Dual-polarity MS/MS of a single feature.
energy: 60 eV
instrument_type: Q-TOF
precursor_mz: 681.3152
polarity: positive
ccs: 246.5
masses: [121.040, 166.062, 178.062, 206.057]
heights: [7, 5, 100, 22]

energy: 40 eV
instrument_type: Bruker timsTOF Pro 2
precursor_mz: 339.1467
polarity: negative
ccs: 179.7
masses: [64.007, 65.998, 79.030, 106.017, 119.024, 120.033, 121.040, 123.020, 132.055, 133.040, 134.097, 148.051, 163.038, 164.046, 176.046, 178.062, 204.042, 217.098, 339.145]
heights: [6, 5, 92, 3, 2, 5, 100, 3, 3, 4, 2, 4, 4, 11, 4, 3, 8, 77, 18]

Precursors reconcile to 340.1540 from 681.3152 as [2M+H]+; 340.1540 from 339.1467 as [M-H]-.
FORMULA	C18H20N4O3
FRAGMENTS	from the [M-H]- precursor, 204.042 C9H6N3O3-, 176.046 C8H6N3O2-, 164.046 C7H6N3O2-, 121.040 C6H5N2O-, 120.033 C6H4N2O-
SMILES	CCc1cccc(C)c1NC(=O)Cn1c(=O)c(C#N)c(C)n(C)c1=O
